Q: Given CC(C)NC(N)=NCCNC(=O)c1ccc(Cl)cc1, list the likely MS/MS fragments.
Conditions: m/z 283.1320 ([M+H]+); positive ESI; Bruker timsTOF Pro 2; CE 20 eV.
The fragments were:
**above 30% of base peak** 182.038 [C9H9ClNO+], 283.132 [C13H20ClN4O+]
**5-30%** 102.103 [C4H12N3+], 138.996 [C7H4ClO+], 199.064, 224.059 [C10H11ClN3O+], 266.107 [C13H17ClN3O+]
